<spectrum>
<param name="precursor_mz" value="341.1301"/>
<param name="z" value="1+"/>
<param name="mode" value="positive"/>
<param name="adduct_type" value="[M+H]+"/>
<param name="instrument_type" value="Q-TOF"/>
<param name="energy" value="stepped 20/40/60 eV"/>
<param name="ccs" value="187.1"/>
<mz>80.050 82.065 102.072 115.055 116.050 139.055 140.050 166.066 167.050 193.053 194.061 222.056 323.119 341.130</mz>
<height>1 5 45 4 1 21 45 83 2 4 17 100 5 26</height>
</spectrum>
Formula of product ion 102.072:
C5H9FN+
Anyone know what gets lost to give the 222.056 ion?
C8H9N
What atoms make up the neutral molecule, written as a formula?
C19H17FN2O3
Calc. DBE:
12
Detected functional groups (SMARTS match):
amide; alcohol; nitrile; benzene ring; pyrrolidine
Enter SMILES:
N#Cc1ccc(Oc2cccc(C(=O)N3CC(F)CC3CO)c2)cc1
